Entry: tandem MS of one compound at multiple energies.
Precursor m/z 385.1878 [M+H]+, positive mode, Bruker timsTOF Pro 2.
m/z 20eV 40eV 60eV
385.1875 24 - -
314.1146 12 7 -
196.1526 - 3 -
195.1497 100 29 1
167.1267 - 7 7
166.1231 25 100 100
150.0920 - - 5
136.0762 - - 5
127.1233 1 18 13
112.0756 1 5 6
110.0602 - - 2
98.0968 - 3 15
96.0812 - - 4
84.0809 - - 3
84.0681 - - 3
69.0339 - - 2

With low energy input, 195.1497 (C11H19N2O+) is the prominent product ion; with high energy input, 166.1231 (C10H16NO+) is.
FRAGMENTS	314.1146 C16H16N3O4+, 195.1497 C11H19N2O+, 166.1231 C10H16NO+, 127.1233 C7H15N2+, 98.0968 C6H12N+
FORMULA	C20H24N4O4
SMILES	CC1(C)CN(C(=O)C2CC2)CCN1Cc1nc(-c2ccc3c(c2)OCO3)no1
